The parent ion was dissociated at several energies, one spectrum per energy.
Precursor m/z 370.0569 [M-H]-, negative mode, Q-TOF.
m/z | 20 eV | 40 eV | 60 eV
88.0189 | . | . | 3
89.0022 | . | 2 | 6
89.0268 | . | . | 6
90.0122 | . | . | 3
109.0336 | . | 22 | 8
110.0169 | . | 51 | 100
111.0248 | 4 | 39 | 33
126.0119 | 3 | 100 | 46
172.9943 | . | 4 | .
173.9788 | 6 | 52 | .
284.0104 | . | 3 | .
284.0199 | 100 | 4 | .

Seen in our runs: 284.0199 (C12H8F2NO3S-) tops the low-energy scan, 110.0169 (C6H3FO-) tops the high-energy scan.
Question: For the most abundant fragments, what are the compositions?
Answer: 284.0199 C12H8F2NO3S-; 173.9788 C6H3FO3S-; 111.0248 C6H4FO-; 110.0169 C6H3FO-
Question: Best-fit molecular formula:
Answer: C16H15F2NO5S
Question: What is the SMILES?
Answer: O=C(O)CCCOc1ccc(S(=O)(=O)Nc2ccccc2F)cc1F
